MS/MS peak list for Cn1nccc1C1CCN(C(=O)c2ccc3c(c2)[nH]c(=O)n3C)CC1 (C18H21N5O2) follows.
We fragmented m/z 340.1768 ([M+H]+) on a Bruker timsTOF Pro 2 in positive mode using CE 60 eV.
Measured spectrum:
**intense (30-100%)** 119.061 [C7H7N2+], 147.056 [C8H7N2O+], 175.051 [C9H7N2O2+]
**moderate (5-30%)** 92.050 [C6H6N+], 95.061 [C5H7N2+]
**faint (0-5%)** 121.076 [C7H9N2+]
CCS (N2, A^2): 190.3
